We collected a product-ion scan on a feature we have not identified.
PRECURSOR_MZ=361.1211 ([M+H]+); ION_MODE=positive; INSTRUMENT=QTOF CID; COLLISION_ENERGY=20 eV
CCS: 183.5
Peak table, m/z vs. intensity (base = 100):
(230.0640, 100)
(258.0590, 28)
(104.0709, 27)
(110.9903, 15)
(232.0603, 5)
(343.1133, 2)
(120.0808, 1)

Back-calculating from [M+H]+, 361.1211 - 1.0073 yields a neutral mass of 360.1138 Da.
Elemental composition C18H20N2O4S (-1.5 ppm, RDBE 10), picked from 109 formulas within 10 ppm.
Explaining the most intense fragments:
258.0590 C14H12NO2S+, loss of C4H9NO2
230.0640 C13H12NOS+, loss of C5H9NO3
110.9903 C5H3OS+, loss of C13H18N2O3
104.0709 C4H10NO2+, loss of C14H11NO2S
Putative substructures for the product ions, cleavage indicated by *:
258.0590 *C(=O)C(Cc1ccccc1)NC(=O)c1cccs1
230.0640 *C(Cc1ccccc1)NC(=O)c1cccs1
110.9903 *C(=O)c1cccs1
104.0709 *NC(C)CC(=O)O
Best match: CC(CC(=O)O)NC(=O)C(Cc1ccccc1)NC(=O)c1cccs1 [C18H20N2O4S]
